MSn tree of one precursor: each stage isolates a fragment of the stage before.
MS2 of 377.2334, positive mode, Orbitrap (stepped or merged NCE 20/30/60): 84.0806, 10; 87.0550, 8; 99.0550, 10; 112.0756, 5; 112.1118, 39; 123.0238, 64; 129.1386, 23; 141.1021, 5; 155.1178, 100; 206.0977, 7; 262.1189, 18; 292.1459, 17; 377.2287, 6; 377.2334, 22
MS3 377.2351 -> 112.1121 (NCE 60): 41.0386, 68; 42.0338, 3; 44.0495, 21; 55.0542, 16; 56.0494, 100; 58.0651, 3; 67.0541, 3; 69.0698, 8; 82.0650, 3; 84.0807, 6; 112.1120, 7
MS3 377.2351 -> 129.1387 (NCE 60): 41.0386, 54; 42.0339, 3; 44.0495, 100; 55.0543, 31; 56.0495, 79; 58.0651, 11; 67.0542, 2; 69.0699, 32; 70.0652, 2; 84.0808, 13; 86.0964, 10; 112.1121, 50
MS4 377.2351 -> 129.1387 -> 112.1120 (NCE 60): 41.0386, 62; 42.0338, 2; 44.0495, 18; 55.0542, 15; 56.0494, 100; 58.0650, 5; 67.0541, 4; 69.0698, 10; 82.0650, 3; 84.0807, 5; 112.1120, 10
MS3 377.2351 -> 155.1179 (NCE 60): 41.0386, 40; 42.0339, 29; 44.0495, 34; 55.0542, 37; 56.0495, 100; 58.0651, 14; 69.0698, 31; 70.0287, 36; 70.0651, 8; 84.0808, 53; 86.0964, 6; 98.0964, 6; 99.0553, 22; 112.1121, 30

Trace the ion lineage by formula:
C20H30FN4O2+ -(C13H16FN3O2)-> C7H14N+
C20H30FN4O2+ -(C13H13FN2O2)-> C7H17N2+ -(H3N)-> C7H14N+
C20H30FN4O2+ -(C12H15FN2O)-> C8H15N2O+
1. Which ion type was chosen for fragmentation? [M+H]+
2. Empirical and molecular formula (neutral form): C20H29FN4O2
3. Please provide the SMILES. O=C(NCCN1CCCCC1)NC1CCN(C(=O)c2ccccc2F)CC1
